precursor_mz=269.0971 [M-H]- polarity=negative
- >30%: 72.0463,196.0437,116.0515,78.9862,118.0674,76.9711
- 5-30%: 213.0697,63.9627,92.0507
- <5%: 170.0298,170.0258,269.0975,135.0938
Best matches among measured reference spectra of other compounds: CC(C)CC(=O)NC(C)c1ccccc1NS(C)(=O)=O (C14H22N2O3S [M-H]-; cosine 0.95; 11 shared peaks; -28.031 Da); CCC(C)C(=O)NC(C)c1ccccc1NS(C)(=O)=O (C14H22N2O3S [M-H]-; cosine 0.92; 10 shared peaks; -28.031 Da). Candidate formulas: C12H18N2O3S (+2.1 ppm), C11H23ClO3S (-4.7 ppm), C14H19ClO3 (+7.8 ppm); 27 CHNOPSFCl formulas within 10 ppm. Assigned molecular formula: C12H18N2O3S. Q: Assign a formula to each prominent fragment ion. 196.0437 C9H10NO2S-, 118.0674 C8H8N-, 116.0515 C8H6N-, 78.9862 CH3O2S-, 72.0463 C3H6NO-. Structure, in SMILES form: CCC(=O)NC(C)c1ccccc1NS(C)(=O)=O. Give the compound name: N-[1-(2-methanesulfonamidophenyl)ethyl]propanamide. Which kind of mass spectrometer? Bruker timsTOF Pro 2. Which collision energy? 40 eV. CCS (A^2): 161.4.
